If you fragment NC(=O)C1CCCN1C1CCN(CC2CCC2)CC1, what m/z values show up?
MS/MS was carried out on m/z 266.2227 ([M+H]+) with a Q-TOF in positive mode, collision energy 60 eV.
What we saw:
67.0546: 0.28 C5H7+; 68.0499: 0.04 C4H6N+; 69.0701: 0.45 C5H9+; 70.0653: 0.19 C4H8N+; 82.0651: 0.11 C5H8N+; 83.0737: 0.03 C5H9N+; 84.0814: 0.61 C5H10N+; 94.0657: 0.11 C6H8N+;
96.0807: 0.21 C6H10N+; 98.0965: 0.36 C6H12N+; 124.1127: 1.00 C8H14N+; 152.1425: 0.15 C10H18N+
